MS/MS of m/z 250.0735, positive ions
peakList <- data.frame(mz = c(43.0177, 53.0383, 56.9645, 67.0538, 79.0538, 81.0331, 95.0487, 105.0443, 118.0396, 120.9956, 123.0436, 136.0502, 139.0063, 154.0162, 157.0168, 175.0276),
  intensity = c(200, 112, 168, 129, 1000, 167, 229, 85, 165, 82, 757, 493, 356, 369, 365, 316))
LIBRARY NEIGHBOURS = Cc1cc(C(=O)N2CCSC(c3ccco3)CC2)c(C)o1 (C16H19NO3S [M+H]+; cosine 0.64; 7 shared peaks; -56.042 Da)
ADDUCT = [M+H-H2O]+
FORMULA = C12H14ClN3O2
FRAGMENTS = 154.0162 C6H5ClN3+, 95.0487 C6H7O+, 81.0331 C5H5O+, 79.0538 C6H7+, 43.0177 C2H3O+
SMILES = OCC1CC(n2ccc3c(Cl)ncnc32)CC1O
INSTRUMENT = Orbitrap ID-X
COLLISION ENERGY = NCE 60
